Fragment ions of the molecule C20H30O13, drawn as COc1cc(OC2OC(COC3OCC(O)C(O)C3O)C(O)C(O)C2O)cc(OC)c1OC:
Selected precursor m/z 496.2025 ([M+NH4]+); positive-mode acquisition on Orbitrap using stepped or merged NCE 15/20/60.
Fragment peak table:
Big peaks at m/z 185.0812, 153.0547.
Mid-size peaks at m/z 281.1026, 209.0813, 227.0920, 125.0597, 317.1235, 154.0624, 133.0497, 347.1339, 299.1132, 69.0334.
